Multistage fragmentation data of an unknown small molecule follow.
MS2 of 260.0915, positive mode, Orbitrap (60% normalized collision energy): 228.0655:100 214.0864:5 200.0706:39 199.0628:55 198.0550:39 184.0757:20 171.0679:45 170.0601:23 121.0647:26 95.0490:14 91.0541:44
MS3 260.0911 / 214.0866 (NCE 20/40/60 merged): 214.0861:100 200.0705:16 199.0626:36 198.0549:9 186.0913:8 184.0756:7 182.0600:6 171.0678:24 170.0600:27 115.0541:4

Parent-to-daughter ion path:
C14H14NO4+, minus CH2O2 gives C13H12NO2+
ADDUCT: [M+H]+
FORMULA: C14H13NO4
SMILES: COc1ccc(C)cc1-n1cc(C(=O)O)ccc1=O
